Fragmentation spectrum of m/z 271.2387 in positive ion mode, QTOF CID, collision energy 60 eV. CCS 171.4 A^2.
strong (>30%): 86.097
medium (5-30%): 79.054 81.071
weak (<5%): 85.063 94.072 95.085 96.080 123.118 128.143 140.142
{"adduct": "[M+H]+", "neutral_mass": "270.2307", "precursor_ion": "C15H31N2O2+", "fragments": "140.142 C9H18N+, 86.097 C5H12N+, 81.071 C6H9+, 79.054 C6H7+", "formula": "C15H30N2O2", "rdbe": "2", "groups": "amide, tertiary amine", "smiles": "CC(C)N(C)CC(=O)NCC1CCOC1C(C)(C)C"}
